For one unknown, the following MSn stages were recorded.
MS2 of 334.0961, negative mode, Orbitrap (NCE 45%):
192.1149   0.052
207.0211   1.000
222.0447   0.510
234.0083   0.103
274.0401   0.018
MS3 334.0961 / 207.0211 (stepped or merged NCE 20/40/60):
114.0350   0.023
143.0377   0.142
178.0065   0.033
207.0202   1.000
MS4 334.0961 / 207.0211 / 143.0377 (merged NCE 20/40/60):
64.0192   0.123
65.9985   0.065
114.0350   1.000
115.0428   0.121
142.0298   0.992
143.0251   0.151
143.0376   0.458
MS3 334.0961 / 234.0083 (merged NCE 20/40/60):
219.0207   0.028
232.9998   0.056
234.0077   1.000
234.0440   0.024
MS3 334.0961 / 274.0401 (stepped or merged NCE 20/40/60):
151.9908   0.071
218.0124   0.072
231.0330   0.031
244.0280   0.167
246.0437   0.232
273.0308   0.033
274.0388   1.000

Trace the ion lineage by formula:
C16H17ClN3O3-, minus C6H12O gives C10H5ClN3O2-
C16H17ClN3O3-, minus C3H8O gives C13H9ClN3O2-
- Note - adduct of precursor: [M-H]-
- From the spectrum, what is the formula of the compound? C16H18ClN3O3
- Canonical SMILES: COc1ccc(Cl)cc1-c1cc(NC(=O)CC2CCOC2)n[nH]1
